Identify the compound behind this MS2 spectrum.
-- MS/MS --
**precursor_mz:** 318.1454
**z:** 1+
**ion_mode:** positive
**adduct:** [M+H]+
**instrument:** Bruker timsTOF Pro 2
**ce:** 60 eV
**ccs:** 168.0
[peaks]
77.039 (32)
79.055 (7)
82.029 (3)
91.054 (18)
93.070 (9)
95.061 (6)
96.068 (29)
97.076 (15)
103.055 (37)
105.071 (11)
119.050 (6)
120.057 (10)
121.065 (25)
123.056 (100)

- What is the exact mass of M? 317.1376
- Which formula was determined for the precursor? C16H20N3O4+
- Assign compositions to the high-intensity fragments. 123.056 C6H7N2O+; 121.065 C8H9O+; 105.071 C8H9+; 103.055 C8H7+; 97.076 C5H9N2+; 96.068 C5H8N2+; 91.054 C7H7+; 77.039 C6H5+
- Can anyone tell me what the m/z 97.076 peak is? C5H9N2+
- What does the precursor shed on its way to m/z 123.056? C10H13NO3
- Substructure-indicative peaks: 91.054 = benzyl/tropylium, 77.039 = phenyl
- Which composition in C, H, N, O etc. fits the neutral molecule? C16H19N3O4
- Equivalents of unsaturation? 9
- Structural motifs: carboxylic acid, amide, benzene ring, pyrazole
- Connectivity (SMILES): Cc1c(C(=O)NCCc2ccc(OCC(=O)O)cc2)cnn1C
